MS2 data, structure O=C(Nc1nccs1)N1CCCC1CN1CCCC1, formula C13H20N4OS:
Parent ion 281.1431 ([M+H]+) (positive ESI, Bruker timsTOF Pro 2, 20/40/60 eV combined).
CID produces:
- LARGE, >30%: 155.155 [C9H19N2+], 84.081 [C5H10N+], 126.996 [C4H3N2OS+]
- MEDIUM, 5-30%: 281.144 [C13H21N4OS+], 210.070 [C9H12N3OS+], 181.133 [C10H17N2O+]
- SMALL, <5%: 72.081 [C4H10N+], 99.985
